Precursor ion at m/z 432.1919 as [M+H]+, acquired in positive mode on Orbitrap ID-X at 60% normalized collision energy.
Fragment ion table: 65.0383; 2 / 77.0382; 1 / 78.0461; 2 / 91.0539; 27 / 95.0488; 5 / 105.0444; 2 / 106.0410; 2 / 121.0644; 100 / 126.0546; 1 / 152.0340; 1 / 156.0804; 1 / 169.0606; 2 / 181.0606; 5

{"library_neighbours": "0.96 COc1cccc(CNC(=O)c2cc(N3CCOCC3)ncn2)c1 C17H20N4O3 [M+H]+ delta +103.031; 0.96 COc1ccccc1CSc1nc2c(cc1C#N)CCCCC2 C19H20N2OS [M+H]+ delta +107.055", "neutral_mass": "431.1845", "formula": "C25H25N3O4", "precursor_ion": "C25H26N3O4+", "rdbe": "15", "smiles": "COc1cccc(COc2cn(C)c(C(=O)NCCc3c[nH]c4ccccc34)cc2=O)c1"}
